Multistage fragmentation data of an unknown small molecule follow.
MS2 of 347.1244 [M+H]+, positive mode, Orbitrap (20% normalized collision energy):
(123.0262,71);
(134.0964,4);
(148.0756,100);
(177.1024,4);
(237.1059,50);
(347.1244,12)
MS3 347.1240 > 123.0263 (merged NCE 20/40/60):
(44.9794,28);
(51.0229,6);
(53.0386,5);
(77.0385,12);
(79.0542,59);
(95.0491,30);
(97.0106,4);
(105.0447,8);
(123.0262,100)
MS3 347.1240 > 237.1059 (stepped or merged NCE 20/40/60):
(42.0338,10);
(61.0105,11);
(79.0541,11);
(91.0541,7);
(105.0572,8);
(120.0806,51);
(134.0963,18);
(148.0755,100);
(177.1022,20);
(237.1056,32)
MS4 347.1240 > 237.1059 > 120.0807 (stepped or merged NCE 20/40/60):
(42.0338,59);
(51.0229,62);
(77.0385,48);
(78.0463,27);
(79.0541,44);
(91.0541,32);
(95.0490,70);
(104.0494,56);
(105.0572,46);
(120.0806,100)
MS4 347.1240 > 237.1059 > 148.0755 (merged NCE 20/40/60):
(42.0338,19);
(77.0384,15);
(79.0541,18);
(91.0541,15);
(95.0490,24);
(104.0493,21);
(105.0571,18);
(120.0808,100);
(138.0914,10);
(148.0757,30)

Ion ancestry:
C18H23N2OS2+ -(C11H16N2OS)-> C7H7S+
C18H23N2OS2+ -(C6H6S)-> C12H17N2OS+ -(C4H7NOS)-> C8H10N+
C18H23N2OS2+ -(C6H6S)-> C12H17N2OS+ -(C3H7NS)-> C9H10NO+
Q: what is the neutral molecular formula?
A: C18H22N2OS2
Q: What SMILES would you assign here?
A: CN(C)c1cccc(C(=O)N2CCSC(c3cccs3)CC2)c1
